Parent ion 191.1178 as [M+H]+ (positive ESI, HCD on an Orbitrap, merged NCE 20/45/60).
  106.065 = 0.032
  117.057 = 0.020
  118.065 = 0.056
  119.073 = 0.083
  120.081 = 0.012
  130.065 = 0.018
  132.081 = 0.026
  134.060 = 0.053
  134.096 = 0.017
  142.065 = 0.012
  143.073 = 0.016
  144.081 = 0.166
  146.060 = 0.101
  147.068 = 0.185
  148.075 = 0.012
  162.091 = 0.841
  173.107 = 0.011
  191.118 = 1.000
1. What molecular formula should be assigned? C11H14N2O
2. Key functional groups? secondary amine, pyridine, piperidine
3. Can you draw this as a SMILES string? c1cnc2c(c1)COC21CCNCC1
